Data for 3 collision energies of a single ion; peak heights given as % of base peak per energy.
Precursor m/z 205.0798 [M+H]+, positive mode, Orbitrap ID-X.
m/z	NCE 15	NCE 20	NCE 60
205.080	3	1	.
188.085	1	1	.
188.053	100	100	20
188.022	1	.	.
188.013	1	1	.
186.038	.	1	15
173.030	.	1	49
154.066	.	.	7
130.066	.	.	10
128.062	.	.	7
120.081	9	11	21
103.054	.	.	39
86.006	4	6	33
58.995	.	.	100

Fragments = 188.053 C11H10NS+; 120.081 C8H10N+; 103.054 C8H7+; 86.006 C3H4NS+
Formula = C11H12N2S
Name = (S)-2-phenyl-1-(thiazol-2-yl)ethanamine
Smiles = NC(Cc1ccccc1)c1nccs1
